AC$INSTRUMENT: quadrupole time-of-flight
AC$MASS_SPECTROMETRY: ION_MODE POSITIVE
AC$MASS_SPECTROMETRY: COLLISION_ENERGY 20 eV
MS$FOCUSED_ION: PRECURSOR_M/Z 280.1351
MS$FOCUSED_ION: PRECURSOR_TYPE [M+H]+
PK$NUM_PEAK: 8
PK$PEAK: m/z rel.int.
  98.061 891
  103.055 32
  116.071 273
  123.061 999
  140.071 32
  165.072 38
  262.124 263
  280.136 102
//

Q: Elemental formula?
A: C15H18FNO3
Q: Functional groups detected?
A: carboxylic acid; amide; benzene ring; aryl fluoride
Q: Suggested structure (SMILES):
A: CC(CC(=O)NC1CC(C(=O)O)C1)c1ccc(F)cc1
